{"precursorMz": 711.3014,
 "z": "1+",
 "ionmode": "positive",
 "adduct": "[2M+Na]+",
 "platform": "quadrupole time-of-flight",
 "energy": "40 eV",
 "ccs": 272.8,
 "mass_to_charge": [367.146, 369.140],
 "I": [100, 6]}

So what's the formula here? C19H24N2O2S. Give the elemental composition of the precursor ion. C38H48N4NaO4S2+.
